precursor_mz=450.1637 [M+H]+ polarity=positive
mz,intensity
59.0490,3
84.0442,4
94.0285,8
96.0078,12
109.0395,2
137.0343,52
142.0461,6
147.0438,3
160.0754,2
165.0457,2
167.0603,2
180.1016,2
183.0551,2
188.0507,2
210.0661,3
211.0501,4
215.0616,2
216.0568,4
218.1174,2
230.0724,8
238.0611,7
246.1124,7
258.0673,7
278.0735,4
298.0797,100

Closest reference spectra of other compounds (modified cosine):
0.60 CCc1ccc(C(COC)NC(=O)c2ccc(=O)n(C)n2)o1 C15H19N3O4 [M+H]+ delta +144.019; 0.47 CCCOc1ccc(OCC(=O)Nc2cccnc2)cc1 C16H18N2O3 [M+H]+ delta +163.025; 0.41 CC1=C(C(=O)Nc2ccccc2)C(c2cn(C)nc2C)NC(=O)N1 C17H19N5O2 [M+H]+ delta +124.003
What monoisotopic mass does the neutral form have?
449.1562
Which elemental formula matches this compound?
C22H22F3N3O4
Functional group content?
amide; methoxy; urea; benzene ring; trifluoromethyl
Report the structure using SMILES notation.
COCCOc1ccc(C2NC(=O)NC(C)=C2C(=O)Nc2ccccc2C(F)(F)F)cc1
Which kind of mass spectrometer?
Orbitrap ID-X
Collision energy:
NCE 15/20/60 merged
